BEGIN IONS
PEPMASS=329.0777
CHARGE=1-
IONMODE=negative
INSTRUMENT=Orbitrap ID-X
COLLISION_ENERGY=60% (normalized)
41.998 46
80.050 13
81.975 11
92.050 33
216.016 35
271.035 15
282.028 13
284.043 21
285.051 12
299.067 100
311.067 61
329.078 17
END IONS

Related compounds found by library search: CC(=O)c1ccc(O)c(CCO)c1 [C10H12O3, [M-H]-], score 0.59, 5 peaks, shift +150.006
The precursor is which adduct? [M-H]-
Candidate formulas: C15H20FO3PS (-1.5 ppm), C17H18N2OS2 (-3.3 ppm), C17H15FN2O2S (+3.5 ppm); 39 CHNOPSFCl formulas within 5 ppm
What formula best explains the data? C17H15FN2O2S
Structurally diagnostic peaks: 41.998 = cyanate
Unsaturation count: 11
Predicted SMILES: O=c1[nH]c(C2CCOCC2)nc2cc(-c3ccc(F)cc3)sc12
